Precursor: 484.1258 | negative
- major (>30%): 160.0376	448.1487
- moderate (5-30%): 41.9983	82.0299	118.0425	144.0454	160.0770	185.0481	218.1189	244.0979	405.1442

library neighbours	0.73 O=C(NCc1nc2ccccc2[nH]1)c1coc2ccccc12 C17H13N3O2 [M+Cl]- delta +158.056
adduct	[M+Cl]-
neutral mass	449.1562
candidate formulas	C13H33ClN7O2PS2 (+0.2 ppm), C22H22F3N3O4 (+0.4 ppm), C18H21F2N9OS (+1.4 ppm), C19H29ClFN3O4S (+2.8 ppm), C12H30Cl2N9O3P (-5.0 ppm); 114 CHNOPSFCl formulas within 5 ppm
formula	C22H22F3N3O4
precursor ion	C22H22ClF3N3O4-
neutral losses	ClH (hydrogen chloride) to 448.1487
diagnostic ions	41.9983 = cyanate
smiles	COCCOc1ccc(C2NC(=O)NC(C)=C2C(=O)Nc2ccccc2C(F)(F)F)cc1
instrument	Orbitrap ID-X, MSn scans merged into one pseudo-MS2
collision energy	merged NCE 15/20/40/60
